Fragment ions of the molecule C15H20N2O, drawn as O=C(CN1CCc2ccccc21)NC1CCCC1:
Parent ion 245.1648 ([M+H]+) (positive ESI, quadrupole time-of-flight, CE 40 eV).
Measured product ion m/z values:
abundant, >30% | 132.0814
less abundant, 5-30% | 115.0549 117.0580
low abundance, <5% | 105.0706 119.0735 130.0660 131.0735
